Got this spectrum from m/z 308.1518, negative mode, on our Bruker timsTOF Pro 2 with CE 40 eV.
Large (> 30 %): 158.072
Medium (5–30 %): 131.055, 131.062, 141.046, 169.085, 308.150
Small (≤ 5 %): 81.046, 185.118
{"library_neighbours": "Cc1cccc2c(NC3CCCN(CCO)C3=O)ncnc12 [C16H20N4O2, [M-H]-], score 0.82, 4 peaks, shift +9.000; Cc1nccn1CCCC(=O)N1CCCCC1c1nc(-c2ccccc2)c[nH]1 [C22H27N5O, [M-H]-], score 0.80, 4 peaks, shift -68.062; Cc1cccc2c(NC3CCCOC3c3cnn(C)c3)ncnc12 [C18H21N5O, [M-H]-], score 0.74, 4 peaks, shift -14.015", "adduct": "[M-H]-", "neutral_mass": "309.1590", "formula": "C17H19N5O", "precursor_ion": "C17H18N5O-", "fragments": "158.072 C9H8N3-, 141.046 C9H5N2-, 131.062 C8H7N2-, 81.046 C4H5N2-", "smiles": "Cc1cccc2c(NC3CCOC3c3nccn3C)ncnc12"}
